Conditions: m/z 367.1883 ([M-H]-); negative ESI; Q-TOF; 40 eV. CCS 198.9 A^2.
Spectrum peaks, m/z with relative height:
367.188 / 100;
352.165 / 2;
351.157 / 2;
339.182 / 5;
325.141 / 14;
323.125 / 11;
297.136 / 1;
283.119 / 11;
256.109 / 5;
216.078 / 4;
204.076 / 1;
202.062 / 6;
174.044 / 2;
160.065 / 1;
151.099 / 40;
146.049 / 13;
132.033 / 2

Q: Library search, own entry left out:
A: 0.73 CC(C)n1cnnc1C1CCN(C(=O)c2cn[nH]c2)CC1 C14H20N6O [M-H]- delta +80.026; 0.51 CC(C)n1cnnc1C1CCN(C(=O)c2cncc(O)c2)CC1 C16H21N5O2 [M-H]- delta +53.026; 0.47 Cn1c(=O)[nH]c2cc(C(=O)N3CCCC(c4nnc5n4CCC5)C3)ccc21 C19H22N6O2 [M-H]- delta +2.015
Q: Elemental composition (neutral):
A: C19H24N6O2
Q: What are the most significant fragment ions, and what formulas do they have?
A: 325.141 C16H17N6O2-; 323.125 C16H15N6O2-; 151.099 C7H11N4-
Q: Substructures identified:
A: amide, benzene ring, piperidine, imidazole
Q: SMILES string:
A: O=C(c1ccc2[nH]c(=O)n(C)c2c1)N1CCCC(c2nncn2C(C)C)C1
